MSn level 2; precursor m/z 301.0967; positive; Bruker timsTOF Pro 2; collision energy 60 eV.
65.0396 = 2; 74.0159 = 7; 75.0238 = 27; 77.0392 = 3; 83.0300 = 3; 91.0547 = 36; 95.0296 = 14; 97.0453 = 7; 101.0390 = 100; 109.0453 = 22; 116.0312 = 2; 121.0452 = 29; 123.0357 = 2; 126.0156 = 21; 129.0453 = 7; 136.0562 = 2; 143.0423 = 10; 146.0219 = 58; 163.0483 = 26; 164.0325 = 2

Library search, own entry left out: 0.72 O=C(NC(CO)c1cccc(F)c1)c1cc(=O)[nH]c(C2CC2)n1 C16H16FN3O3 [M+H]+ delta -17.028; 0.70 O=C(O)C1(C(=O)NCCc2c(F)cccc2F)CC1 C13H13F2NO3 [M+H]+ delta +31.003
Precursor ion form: [M+H]+
What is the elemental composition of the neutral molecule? C14H12F4N2O
Diagnostic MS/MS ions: 109.0453 = fluorobenzyl, 91.0547 = benzyl/tropylium
Functional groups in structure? alcohol, benzene ring, pyridine, trifluoromethyl, aryl fluoride
Structure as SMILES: OCC(Nc1ccc(C(F)(F)F)cn1)c1cccc(F)c1
